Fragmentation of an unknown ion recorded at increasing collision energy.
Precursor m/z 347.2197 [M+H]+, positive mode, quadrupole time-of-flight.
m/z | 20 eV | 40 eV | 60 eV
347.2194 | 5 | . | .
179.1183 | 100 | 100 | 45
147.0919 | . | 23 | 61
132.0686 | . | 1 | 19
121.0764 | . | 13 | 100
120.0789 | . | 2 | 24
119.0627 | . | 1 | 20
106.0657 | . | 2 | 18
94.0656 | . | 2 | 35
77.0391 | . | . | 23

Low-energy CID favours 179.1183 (C10H15N2O+), whereas high-energy CID favours 121.0764 (C7H9N2+).
1. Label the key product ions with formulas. 179.1183 C10H15N2O+; 147.0919 C9H11N2+; 132.0686 C8H8N2+; 121.0764 C7H9N2+; 119.0627 C7H7N2+; 106.0657 C7H8N+
2. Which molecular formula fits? C17H26N6O2
3. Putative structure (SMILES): COCCn1cc2c(n1)C(NC(=O)c1cn(C(C)(C)C)nn1)CCC2
4. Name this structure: 1-tert-butyl-N-[2-(2-methoxyethyl)-4,5,6,7-tetrahydro-2H-indazol-7-yl]-1H-1,2,3-triazole-4-carboxamide
